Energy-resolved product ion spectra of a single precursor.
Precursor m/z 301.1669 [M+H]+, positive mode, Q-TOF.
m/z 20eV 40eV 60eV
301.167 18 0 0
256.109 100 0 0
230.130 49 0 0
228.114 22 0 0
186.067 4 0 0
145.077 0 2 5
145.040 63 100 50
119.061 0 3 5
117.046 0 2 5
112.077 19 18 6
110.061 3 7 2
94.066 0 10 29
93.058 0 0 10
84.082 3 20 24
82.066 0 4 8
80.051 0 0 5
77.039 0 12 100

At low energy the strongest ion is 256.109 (C14H14N3O2+), but at high energy 77.039 (C6H5+) outgrows it.
{"formula": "C16H20N4O2", "smiles": "CCNC(=O)N1CCC(c2nc(-c3ccccc3)no2)CC1"}
